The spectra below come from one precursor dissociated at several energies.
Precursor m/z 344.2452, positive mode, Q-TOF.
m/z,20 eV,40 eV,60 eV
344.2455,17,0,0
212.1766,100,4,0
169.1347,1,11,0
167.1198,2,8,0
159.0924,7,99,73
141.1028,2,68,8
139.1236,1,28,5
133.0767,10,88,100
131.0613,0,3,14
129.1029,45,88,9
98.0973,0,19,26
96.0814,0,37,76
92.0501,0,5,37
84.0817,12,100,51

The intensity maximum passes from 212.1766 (C11H22N3O+) at low energy to 133.0767 (C8H9N2+) at high energy.
Question: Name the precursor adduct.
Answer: [M+H]+
Question: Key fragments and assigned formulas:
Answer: 212.1766 C11H22N3O+, 169.1347 C9H17N2O+, 159.0924 C10H11N2+, 141.1028 C7H13N2O+, 139.1236 C8H15N2+, 133.0767 C8H9N2+, 131.0613 C8H7N2+, 129.1029 C6H13N2O+
Question: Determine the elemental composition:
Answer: C19H29N5O
Question: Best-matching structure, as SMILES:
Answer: CC(NC1CCN(CC(=O)N(C)C)CC1)c1nc2ccccc2n1C
Question: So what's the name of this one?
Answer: N,N-dimethyl-2-(4-{[1-(1-methyl-1H-1,3-benzodiazol-2-yl)ethyl]amino}piperidin-1-yl)acetamide
